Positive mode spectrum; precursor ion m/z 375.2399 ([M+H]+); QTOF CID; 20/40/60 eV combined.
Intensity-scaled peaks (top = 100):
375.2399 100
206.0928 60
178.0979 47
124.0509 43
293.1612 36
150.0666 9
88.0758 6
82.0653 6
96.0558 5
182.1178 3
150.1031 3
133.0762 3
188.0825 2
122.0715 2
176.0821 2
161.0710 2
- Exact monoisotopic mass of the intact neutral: 374.2318
- What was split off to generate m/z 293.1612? C6H10
- Determine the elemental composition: C20H30N4O3
- RDBE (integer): 8
- Canonical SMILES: O=C(C1CCN(c2cncc(OCC3CCCC3)n2)CC1)N1CCOCC1
